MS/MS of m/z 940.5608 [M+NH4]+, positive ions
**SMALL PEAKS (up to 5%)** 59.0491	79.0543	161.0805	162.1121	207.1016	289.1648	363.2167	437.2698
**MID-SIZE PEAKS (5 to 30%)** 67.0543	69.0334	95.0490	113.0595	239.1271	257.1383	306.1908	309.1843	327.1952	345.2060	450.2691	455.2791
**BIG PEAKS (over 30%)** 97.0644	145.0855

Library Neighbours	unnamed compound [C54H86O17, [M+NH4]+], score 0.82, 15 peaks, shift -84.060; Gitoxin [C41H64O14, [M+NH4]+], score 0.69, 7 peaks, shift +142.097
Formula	C49H78O16
Fragments	257.1383 C13H21O5+; 145.0855 C7H13O3+; 97.0644 C6H9O+; 95.0490 C6H7O+; 69.0334 C4H5O+
Class	Lipids and lipid-like molecules / Steroids and steroid derivatives
Np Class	Terpenoids > Steroids > Pregnane steroids
Smiles	COC1CC(OC2C(C)OC(OC3C(C)OC(OC4CCC5(C)C(=CCC6(O)C5CC(OC(=O)C=C(C)C(C)C)C5(C)C(O)(C(C)=O)CCC65O)C4)CC3OC)CC2OC)OC(C)C1O
Name	Qingyangshengenin B
Instrument	Orbitrap ID-X
Collision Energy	NCE 15/20/60 merged
